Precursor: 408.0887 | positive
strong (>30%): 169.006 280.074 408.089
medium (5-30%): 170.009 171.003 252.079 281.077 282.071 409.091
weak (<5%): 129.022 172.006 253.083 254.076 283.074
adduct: [M+H]+
neutral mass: 407.0803
formula: C19H19Cl2N3O3
smiles: COc1ccc(Cl)cc1C(=O)N1CCC(C(=O)Nc2ccc(Cl)cn2)CC1
name: 1-(5-chloro-2-methoxybenzoyl)-N-(5-chloropyridin-2-yl)piperidine-4-carboxamide
instrument: Bruker timsTOF Pro 2
collision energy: 20 eV
ccs: 188.6
